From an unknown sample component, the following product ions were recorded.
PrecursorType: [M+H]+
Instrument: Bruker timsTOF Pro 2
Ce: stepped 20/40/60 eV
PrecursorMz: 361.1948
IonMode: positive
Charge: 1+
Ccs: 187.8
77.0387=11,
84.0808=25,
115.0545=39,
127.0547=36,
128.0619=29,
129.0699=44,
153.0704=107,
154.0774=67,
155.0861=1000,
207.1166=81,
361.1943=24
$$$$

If [M+H]+ is correct, the neutral compound is 361.1948 - 1.0073 = 360.1875 Da.
Within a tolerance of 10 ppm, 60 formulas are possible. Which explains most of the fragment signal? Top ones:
C18H22F2N6 +0.3 ppm, 100%
C28H24 -0.8 ppm, 98%
C20H28N2O2S +1.0 ppm, 100%
C25H25FO -3.9 ppm, 98%
Equally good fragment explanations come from C20H28N2O2S and C18H22F2N6. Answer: C20H28N2O2S, with +1.0 ppm error and RDBE 8.
Which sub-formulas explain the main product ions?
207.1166 C16H15+, loss of C4H14N2O2S
155.0861 C12H11+, loss of C8H18N2O2S
154.0774 C12H10+, loss of C8H19N2O2S
153.0704 C12H9+, loss of C8H20N2O2S
129.0699 C10H9+, loss of C10H20N2O2S
Fragments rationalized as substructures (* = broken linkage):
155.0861 *C(C)c1ccc2ccccc2c1
154.0774 *C(C)c1ccc2ccccc2c1
153.0704 *C(C)c1ccc2ccccc2c1
129.0699 *c1ccc2ccccc2c1
The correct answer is N-{1-[1-(naphthalen-2-yl)ethyl]piperidin-4-yl}propane-1-sulfonamide, C20H28N2O2S, SMILES C1CC(NS(=O)(=O)CCC)CCN1C(C)c1ccc2ccccc2c1.
